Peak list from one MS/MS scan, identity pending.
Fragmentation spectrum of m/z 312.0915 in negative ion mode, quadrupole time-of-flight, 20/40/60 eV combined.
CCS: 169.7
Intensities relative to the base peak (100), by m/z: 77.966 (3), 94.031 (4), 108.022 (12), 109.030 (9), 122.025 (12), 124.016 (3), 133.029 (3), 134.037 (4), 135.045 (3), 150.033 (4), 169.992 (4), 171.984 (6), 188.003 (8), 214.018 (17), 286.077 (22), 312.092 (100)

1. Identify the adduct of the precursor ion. [M-H]-
2. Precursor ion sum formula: C14H18NO5S-
3. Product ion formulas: 286.077 C12H16NO5S-, 214.018 C8H8NO4S-, 188.003 C6H6NO4S-, 109.030 C6H5O2-, 108.022 C6H4O2-
4. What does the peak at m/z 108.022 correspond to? C6H4O2-
5. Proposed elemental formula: C14H19NO5S
6. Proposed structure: O=S(=O)(NCC1CCCC1O)c1cccc2c1OCCO2
